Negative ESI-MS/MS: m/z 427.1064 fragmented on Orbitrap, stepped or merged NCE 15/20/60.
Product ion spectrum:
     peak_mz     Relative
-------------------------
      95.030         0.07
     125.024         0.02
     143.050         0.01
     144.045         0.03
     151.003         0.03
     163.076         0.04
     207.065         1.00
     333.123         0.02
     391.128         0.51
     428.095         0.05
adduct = [M+Cl]-
formula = C22H20N2O5
smiles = CC1(C)CC(=O)c2c(O)cc(OCC(=O)Nc3cccc4ncccc34)cc2O1
